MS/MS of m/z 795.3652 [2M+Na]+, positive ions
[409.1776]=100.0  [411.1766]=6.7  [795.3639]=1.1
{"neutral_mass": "386.1873", "formula": "C21H27ClN4O", "instrument": "Bruker timsTOF Pro 2", "collision_energy": "20 eV", "ccs": "277.9"}
